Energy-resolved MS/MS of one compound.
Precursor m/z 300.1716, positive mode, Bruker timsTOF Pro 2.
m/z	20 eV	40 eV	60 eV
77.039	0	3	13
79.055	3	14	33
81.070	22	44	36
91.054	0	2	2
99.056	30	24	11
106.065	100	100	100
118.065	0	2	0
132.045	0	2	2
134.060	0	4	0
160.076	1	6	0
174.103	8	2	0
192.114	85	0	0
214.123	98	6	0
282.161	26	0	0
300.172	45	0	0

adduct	[M+H]+
fragments	282.161 C17H20N3O+; 214.123 C14H16NO+; 192.114 C10H14N3O+; 106.065 C7H8N+; 99.056 C4H7N2O+; 81.070 C6H9+; 79.055 C6H7+; 77.039 C6H5+
formula	C17H21N3O2
name	N-{2-[(2-oxoimidazolidin-1-yl)methyl]phenyl}cyclohex-3-ene-1-carboxamide
smiles	O=C(Nc1ccccc1CN1CCNC1=O)C1CC=CCC1
